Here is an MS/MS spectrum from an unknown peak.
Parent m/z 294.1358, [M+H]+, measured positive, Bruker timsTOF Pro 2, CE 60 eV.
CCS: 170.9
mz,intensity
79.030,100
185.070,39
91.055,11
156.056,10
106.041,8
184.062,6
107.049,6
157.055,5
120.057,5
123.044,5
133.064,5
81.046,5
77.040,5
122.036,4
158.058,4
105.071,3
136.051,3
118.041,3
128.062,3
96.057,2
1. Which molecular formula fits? C16H15N5O
2. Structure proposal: O=C(Nc1cc(CCc2ccccc2)n[nH]1)c1cnccn1
3. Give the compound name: N-[3-(2-phenylethyl)-1H-pyrazol-5-yl]pyrazine-2-carboxamide
